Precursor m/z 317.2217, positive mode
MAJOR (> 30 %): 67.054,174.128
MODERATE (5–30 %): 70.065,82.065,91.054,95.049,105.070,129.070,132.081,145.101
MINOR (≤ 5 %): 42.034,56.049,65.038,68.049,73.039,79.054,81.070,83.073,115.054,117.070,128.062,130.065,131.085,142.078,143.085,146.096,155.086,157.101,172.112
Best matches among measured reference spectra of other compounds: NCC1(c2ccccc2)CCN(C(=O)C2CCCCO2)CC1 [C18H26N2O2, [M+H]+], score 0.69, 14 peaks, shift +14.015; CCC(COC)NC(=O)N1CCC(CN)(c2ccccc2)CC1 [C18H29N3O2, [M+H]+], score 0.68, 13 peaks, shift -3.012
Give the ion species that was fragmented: [M+H]+
Formula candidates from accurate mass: C14H29ClN6 (+0.6 ppm), C19H28N2O2 (-2.1 ppm), C12H25FN8O (+2.8 ppm); 6 CHNOPSFCl formulas within 5 ppm
Assigned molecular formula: C19H28N2O2
Translate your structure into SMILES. COC1CCCC1C(=O)N1CCC(CN)(c2ccccc2)CC1
Instrument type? Orbitrap ID-X
Energy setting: NCE 60%
